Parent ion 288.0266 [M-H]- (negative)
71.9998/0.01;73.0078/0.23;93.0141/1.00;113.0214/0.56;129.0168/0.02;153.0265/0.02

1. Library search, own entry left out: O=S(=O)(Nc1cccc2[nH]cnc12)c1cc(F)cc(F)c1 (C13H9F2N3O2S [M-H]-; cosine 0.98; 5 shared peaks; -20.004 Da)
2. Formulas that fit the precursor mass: C10H7ClF3N5 (-1.1 ppm), C10H9F2N3O3S (+2.1 ppm), C10H12ClF4NS (+8.2 ppm), C8H13ClFNO7 (-8.9 ppm), C8H9ClFN7S (+9.0 ppm); 49 CHNOPSFCl formulas within 10 ppm
3. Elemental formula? C10H9F2N3O3S
4. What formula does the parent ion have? C10H8F2N3O3S-
5. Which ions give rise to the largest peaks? 113.0214 C6H3F2-, 93.0141 C6H2F-, 73.0078 C6H-
6. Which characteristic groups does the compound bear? sulfonamide; benzene ring; aryl fluoride
7. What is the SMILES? CCc1nc(NS(=O)(=O)c2cc(F)cc(F)c2)no1
8. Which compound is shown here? N-(5-ethyl-1,2,4-oxadiazol-3-yl)-3,5-difluorobenzene-1-sulfonamide
9. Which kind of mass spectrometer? Bruker timsTOF Pro 2
10. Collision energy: 60 eV
